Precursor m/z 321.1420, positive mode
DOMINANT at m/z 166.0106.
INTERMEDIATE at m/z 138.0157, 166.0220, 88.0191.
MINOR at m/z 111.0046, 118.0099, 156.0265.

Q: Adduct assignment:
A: [M+H]+
Q: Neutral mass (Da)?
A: 320.1336
Q: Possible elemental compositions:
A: C17H18F2N2O2 (+3.4 ppm), C14H22ClF5 (+5.3 ppm), C14H25ClN2O2S (+6.9 ppm), C16H20N2O5 (-7.8 ppm), C10H15F3N8O (+8.2 ppm); 46 CHNOPSFCl formulas within 10 ppm
Q: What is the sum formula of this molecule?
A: C17H18F2N2O2
Q: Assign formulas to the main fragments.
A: 166.0220 C9H4F2O+; 166.0106 C8H2F2NO+; 138.0157 C7H2F2N+
Q: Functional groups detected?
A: amide, nitrile, benzene ring, piperidine, aryl fluoride
Q: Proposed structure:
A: N#Cc1cc(F)c(C(=O)N2CCC(OC3CCC3)CC2)c(F)c1
Q: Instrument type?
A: Bruker timsTOF Pro 2
Q: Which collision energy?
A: 60 eV
